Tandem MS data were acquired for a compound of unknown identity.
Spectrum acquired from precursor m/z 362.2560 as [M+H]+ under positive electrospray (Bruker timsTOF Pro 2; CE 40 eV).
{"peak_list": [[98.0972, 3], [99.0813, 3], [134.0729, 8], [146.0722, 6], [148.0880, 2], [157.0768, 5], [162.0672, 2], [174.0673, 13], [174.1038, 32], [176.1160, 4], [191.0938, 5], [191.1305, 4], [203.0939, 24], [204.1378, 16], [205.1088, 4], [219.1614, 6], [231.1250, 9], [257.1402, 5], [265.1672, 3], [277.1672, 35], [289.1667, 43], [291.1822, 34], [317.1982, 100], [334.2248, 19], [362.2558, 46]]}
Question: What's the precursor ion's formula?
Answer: C19H32N5O2+
Question: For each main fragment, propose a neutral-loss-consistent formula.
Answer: 317.1982 C17H25N4O2+, 289.1667 C15H21N4O2+, 277.1672 C14H21N4O2+
Question: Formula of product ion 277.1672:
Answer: C14H21N4O2+
Question: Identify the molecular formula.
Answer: C19H31N5O2
Question: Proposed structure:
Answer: COCC1(C)CN(C(=O)c2nc(C)c(C)c(N3CCC(N(C)C)C3)n2)C1
